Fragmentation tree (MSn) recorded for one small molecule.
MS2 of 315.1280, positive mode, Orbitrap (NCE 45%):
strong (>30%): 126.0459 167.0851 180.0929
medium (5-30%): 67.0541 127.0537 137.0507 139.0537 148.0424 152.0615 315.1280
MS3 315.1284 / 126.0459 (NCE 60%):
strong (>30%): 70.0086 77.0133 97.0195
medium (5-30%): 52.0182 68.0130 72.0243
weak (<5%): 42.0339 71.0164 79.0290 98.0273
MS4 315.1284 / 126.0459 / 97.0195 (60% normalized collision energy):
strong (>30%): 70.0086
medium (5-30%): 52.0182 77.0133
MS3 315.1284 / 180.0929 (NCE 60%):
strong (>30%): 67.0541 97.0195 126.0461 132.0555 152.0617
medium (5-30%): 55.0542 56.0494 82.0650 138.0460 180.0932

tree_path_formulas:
C13H20FN4O2S+, minus C8H15NO2S gives C5H5FN3+, minus CH3N gives C4H2FN2+
C13H20FN4O2S+, minus C4H9NO2S gives C9H11FN3+
Q: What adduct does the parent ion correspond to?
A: [M+H]+
Q: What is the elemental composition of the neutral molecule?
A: C13H19FN4O2S
Q: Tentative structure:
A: CN(C1CCCN(c2ncncc2F)C1)S(=O)(=O)C1CC1
